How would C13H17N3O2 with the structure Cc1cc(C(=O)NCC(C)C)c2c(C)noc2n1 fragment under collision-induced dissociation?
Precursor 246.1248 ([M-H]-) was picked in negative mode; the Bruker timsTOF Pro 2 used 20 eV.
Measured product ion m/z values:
106.0295: 100; 107.0370: 13; 120.0449: 21; 147.0563: 97 C8H7N2O-; 219.1138: 16; 246.1244: 29 C13H16N3O2-
